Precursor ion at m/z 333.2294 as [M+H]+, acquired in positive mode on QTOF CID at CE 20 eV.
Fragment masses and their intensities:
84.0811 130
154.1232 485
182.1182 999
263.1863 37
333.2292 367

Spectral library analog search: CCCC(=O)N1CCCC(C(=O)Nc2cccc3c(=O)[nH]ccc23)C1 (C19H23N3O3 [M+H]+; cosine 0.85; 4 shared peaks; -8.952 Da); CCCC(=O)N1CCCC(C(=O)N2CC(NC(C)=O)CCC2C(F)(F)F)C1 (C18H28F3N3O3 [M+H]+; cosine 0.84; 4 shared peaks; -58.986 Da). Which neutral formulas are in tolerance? C11H28N10S (+0.6 ppm), C18H28N4O2 (+2.7 ppm), C17H32O6 (+6.7 ppm), C11H25FN10O (+7.3 ppm), C15H29F5N2 (-8.9 ppm); 14 CHNOPSFCl formulas within 10 ppm. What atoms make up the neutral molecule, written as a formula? C18H28N4O2. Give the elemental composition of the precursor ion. C18H29N4O2+. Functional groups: amide, pyridine, piperidine. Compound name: 1-butanoyl-N-{[2-(dimethylamino)pyridin-4-yl]methyl}piperidine-2-carboxamide. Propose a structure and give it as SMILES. CCCC(=O)N1CCCCC1C(=O)NCc1ccnc(N(C)C)c1.
